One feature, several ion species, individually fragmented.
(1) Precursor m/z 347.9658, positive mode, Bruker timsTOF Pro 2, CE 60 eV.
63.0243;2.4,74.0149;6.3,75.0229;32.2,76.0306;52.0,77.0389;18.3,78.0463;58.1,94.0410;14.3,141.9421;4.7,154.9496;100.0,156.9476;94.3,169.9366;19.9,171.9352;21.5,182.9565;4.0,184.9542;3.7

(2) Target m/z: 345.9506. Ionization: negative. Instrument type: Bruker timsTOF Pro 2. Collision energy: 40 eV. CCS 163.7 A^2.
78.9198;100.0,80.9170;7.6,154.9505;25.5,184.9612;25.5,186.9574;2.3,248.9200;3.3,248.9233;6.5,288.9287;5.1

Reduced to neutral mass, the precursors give 346.9585 from 347.9658 as [M+H]+, 346.9579 from 345.9506 as [M-H]-.
Formula: C10H10BrN3O4S
Fragments: from the [M+H]+ precursor, 154.9496 C6H4Br+, 78.0463 C6H6+, 77.0389 C6H5+, 76.0306 C6H4+, 75.0229 C6H3+
Smiles: n1c(NS(=O)(=O)c2cc(Br)ccc2OC)noc1C
Name: 5-bromo-2-methoxy-N-(5-methyl-1,2,4-oxadiazol-3-yl)benzene-1-sulfonamide
